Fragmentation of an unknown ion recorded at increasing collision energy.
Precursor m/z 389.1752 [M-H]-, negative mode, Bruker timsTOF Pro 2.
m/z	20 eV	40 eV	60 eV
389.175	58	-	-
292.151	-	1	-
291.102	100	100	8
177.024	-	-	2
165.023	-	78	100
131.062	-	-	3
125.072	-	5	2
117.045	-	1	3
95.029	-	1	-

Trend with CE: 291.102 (C14H16ClN4O-) dominant early, 165.023 (C8H6ClN2-) dominant late.
fragments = 291.102 C14H16ClN4O-; 165.023 C8H6ClN2-
formula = C20H27ClN4O2
smiles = Cn1c(CNC(=O)C2CCCN2C(=O)CC(C)(C)C)nc2cccc(Cl)c21
